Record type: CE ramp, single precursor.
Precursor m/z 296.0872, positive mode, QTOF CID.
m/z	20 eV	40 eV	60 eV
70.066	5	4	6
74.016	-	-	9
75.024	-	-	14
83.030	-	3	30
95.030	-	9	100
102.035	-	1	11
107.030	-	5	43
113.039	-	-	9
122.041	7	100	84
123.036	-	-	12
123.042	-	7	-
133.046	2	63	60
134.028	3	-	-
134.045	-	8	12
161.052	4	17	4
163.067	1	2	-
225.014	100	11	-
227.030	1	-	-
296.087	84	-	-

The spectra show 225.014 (C9H6FN2O2S+) as the strongest signal at low energy, with 95.030 (C6H4F+) taking its place at high energy.
- Determine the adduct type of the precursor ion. [M+H]+
- Which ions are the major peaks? 225.014 C9H6FN2O2S+; 161.052 C9H6FN2+; 95.030 C6H4F+
- Formula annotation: C13H14FN3O2S
- Tentative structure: C1CCCN1S(=O)(=O)c1cnn(-c2ccccc2F)c1
